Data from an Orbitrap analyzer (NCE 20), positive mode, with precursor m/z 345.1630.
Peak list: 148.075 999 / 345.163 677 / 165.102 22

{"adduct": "[M+H]+", "neutral_mass": "344.1558", "candidate_formulas": "C19H24N2O2S (-0.4 ppm), C27H20 (-2.3 ppm), C12H24N8S2 (-2.4 ppm), C16H22F2N2O4 (+2.8 ppm); 29 CHNOPSFCl formulas within 5 ppm", "formula": "C19H24N2O2S", "fragments": "148.075 C9H10NO+", "smiles": "C(=O)(NCC1(c2ccsc2)CCOCC1)c1cccc(N(C)C)c1"}
